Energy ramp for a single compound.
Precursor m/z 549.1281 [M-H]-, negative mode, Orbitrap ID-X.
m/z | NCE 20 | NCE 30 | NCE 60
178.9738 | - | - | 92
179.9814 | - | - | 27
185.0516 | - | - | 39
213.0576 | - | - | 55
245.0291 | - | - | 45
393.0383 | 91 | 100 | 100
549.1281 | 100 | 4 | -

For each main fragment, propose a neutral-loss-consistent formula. 178.9738 C7H3N2S2-. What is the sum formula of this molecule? C25H23FN8O2S2. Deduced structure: O=C(NCCN1CCOCC1)Nc1nc2ccc(Sc3nnc4ccc(-c5ccc(F)cc5)nn34)cc2s1.
